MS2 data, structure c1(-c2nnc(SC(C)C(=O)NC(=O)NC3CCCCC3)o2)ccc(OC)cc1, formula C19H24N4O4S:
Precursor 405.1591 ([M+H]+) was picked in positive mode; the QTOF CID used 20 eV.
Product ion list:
# MAJOR (over 30%)
306.055, 280.076, 197.129
# MODERATE (5 to 30%)
100.112, 203.082, 135.044, 308.053, 282.074, 115.051
# MINOR (up to 5%)
263.049
